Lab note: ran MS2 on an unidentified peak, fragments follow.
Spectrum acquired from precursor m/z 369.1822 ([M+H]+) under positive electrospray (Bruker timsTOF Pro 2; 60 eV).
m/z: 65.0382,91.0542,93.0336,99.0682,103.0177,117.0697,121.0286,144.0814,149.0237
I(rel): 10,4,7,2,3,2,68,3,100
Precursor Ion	C21H25N2O4+
Formula	C21H24N2O4
Groups	carboxylic acid, amide, tertiary amine, benzene ring, morpholine
Smiles	CN(CC1OCCN(C)C1c1ccccc1)C(=O)c1cccc(C(=O)O)c1
